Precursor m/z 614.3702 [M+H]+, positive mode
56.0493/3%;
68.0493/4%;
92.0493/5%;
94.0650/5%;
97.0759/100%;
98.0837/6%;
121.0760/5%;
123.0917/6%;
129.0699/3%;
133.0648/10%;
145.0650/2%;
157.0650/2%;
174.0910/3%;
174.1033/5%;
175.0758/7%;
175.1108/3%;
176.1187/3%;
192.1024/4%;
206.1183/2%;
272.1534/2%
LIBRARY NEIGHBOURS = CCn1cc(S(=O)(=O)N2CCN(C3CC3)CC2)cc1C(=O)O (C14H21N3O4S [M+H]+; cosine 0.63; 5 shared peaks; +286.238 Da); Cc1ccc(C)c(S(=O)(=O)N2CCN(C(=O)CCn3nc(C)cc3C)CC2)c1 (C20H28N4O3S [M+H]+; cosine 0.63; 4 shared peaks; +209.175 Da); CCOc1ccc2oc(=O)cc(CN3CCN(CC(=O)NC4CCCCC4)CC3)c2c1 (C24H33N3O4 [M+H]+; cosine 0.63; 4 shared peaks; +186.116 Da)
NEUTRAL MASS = 613.3628
CANDIDATE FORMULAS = C36H47N5O4 (+0.2 ppm), C28H49ClFN9O3 (-0.3 ppm), C25H49F2N7O8 (+3.0 ppm), C29H52FN7O2S2 (+3.5 ppm), C28H54ClF2N5O3S (+4.1 ppm); 123 CHNOPSFCl formulas within 5 ppm
FORMULA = C36H47N5O4
CLASS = Organic acids and derivatives > Carboxylic acids and derivatives > Amino acids, peptides, and analogues
SMILES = CC(C)(C)NC(=O)C1CN(Cc2cccnc2)CCN1CC(O)CC(Cc1ccccc1)C(=O)NC1c2ccccc2CC1O
NAME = indinavir
INSTRUMENT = Orbitrap ID-X
COLLISION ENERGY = NCE 60
